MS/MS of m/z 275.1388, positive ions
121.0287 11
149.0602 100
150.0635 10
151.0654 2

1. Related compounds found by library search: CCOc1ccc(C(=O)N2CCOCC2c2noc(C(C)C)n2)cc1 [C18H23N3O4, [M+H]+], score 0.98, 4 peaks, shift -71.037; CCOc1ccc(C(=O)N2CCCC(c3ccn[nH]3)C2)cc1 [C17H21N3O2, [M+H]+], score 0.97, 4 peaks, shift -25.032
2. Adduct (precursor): [M+H]+
3. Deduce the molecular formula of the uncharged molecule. C15H18N2O3
4. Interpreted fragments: 149.0602 C9H9O2+, 121.0287 C7H5O2+
5. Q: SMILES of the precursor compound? CCOc1ccc(C(=O)N(C)Cc2cc(C)on2)cc1
6. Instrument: Bruker timsTOF Pro 2
7. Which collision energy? 20 eV
8. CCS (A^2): 164.1
